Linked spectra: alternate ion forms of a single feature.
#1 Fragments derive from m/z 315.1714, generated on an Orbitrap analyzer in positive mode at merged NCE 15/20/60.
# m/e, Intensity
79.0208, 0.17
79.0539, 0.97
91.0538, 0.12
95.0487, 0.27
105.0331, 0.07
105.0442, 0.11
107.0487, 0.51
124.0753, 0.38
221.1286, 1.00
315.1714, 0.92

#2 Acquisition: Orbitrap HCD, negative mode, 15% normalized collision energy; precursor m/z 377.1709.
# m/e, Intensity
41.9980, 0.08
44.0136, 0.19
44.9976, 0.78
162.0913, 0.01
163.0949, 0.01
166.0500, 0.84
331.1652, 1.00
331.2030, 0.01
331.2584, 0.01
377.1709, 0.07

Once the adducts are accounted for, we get 332.1747 from 315.1714 as [M+H-H2O]+; 332.1727 from 377.1709 as [M+HCOO]-.
Formula	C18H24N2O4
Fragments	from the [M+H-H2O]+ precursor, 221.1286 C12H17N2O2+; 124.0753 C7H10NO+; 107.0487 C7H7O+; 95.0487 C6H7O+; 79.0539 C6H7+
Smiles	CCCCOc1ccc(NC(=O)NCCC(O)c2ccoc2)cc1
